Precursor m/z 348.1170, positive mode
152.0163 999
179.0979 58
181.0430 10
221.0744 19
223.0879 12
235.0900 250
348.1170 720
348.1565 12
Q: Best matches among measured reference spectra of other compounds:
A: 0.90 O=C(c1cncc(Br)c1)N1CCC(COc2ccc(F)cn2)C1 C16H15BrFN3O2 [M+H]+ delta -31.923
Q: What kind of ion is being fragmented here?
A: [M+H]+
Q: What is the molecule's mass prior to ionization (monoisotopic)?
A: 347.1104
Q: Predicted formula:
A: C17H18FN3O2S
Q: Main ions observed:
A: 235.0900 C12H15N2OS+; 179.0979 C10H12FN2+; 152.0163 C7H6NOS+
Q: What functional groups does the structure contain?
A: amide; thioether; pyridine; pyrrolidine; aryl fluoride
Q: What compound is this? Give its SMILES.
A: CSc1ncccc1C(=O)N1CCC(COc2ccc(F)cn2)C1
Q: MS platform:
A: Orbitrap ID-X
Q: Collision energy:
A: NCE 20%
